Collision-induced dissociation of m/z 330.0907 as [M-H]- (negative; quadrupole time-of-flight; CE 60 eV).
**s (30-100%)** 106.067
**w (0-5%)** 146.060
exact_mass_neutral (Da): 331.0975
What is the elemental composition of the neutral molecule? C18H18ClNO3
What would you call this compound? 3-[3-(3-chloro-4-methylphenyl)propanamido]-4-methylbenzoic acid
Predicted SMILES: c1(C)ccc(C(=O)O)cc1NC(=O)CCc1ccc(C)c(Cl)c1
